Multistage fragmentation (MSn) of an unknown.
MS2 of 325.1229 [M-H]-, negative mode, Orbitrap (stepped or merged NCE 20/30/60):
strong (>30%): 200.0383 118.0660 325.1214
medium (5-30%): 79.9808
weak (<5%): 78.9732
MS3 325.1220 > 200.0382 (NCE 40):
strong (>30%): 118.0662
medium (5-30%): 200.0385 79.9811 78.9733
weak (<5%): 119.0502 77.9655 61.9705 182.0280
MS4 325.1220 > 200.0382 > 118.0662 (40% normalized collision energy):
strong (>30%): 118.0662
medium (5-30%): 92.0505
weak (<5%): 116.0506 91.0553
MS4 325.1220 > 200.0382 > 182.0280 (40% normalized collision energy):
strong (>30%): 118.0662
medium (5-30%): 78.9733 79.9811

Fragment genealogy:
C15H21N2O4S- -(C7H11NO)-> C8H10NO3S- -(H2O)-> C8H8NO2S-
formula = C15H22N2O4S
name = Hydroxyhexamide
smiles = CC(O)c1ccc(S(=O)(=O)NC(=O)NC2CCCCC2)cc1
